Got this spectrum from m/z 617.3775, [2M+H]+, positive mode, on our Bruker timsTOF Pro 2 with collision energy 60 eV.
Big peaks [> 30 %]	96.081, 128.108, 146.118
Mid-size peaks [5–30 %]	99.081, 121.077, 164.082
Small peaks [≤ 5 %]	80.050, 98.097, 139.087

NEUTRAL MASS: 308.1848
FORMULA: C15H24N4O3
SMILES: COCC1(O)CCN(C(=O)NC2CCc3cn[nH]c3C2)CC1
